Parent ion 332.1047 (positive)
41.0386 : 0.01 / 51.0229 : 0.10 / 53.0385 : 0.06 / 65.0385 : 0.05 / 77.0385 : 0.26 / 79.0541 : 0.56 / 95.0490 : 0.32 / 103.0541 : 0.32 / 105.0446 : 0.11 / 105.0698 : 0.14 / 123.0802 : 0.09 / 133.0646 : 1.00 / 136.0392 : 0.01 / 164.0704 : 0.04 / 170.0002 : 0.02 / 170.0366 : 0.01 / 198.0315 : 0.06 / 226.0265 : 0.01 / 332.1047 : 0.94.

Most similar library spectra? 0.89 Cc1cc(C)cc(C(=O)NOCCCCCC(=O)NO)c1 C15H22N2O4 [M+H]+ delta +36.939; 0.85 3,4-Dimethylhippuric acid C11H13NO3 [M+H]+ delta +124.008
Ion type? [M+H]+
neutral_monoisotopic_mass: 331.0975
Based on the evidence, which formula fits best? C18H18ClNO3
Deduced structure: CCc1ccc(C(=O)Nc2cc3c(cc2Cl)OCCCO3)cc1
Substance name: N-(8-chloro-3,4-dihydro-2H-1,5-benzodioxepin-7-yl)-4-ethylbenzamide
Which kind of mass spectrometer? Orbitrap ID-X, MSn scans merged into one pseudo-MS2
Energy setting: stepped or merged NCE 20/40/45/60
